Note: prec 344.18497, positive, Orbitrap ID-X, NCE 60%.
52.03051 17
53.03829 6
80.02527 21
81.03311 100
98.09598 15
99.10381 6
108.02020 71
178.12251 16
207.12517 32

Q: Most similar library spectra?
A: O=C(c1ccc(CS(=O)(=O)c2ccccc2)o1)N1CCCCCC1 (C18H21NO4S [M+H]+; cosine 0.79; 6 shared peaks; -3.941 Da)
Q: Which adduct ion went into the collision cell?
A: [M+H]+
Q: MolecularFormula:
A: C20H25NO4
Q: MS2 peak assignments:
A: 207.12517 C12H17NO2+, 108.02020 C6H4O2+, 81.03311 C5H5O+
Q: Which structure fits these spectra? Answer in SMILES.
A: CC1CCN(C(=O)c2ccc(COc3ccc(OCC)cc3)o2)CC1
